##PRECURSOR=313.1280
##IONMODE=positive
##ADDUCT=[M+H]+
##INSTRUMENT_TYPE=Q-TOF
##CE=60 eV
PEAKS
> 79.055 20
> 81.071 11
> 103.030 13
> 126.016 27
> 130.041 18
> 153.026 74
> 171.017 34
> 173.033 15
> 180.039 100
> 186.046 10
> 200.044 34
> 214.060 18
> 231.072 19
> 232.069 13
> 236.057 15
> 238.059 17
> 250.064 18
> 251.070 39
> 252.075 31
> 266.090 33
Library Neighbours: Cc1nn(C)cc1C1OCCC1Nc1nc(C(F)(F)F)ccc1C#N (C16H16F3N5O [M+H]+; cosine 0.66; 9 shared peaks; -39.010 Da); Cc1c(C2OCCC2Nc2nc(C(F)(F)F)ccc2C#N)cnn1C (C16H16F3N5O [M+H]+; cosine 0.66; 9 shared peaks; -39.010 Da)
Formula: C14H15F3N4O
Precursor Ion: C14H16F3N4O+
Fragments: 200.044 C8H5F3N3+; 171.017 C7H2F3N2+; 153.026 C7H3F2N2+
Smiles: N#Cc1ccc(C(F)(F)F)nc1N1CCCC(CC(N)=O)C1
Name: 2-{1-[3-cyano-6-(trifluoromethyl)pyridin-2-yl]piperidin-3-yl}acetamide
